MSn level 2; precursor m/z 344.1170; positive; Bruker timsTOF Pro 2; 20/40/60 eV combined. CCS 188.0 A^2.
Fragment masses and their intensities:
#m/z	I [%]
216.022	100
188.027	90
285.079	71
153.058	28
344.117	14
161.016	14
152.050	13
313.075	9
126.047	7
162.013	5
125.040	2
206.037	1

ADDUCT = [M+H]+
FORMULA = C18H18ClN3O2
SMILES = CNC(=O)C1CCCN1C(=O)c1cncc(-c2ccc(Cl)cc2)c1
